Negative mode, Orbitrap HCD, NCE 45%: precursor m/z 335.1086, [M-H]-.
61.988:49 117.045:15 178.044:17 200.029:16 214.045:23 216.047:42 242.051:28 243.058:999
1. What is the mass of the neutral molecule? 336.1157
2. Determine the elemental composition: C17H16N6S
3. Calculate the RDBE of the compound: 13
4. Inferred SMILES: c1(CC)nc(Nc2cnn(Cc3ccccn3)c2)c2ccsc2n1
